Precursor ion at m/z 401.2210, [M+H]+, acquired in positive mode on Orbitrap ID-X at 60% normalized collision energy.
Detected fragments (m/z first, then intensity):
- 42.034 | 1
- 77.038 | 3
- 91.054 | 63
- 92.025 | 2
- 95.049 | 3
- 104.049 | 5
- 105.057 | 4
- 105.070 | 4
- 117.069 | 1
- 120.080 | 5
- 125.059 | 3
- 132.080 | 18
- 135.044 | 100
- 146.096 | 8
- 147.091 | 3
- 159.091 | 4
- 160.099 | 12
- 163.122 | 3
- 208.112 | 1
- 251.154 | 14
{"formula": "C26H28N2O2", "smiles": "COc1ccc(C(=O)CC(c2ccccc2)N2CCN(c3ccccc3)CC2)cc1", "name": "1-(4-methoxyphenyl)-3-phenyl-3-(4-phenyl-1-piperazinyl)-1-propanone"}
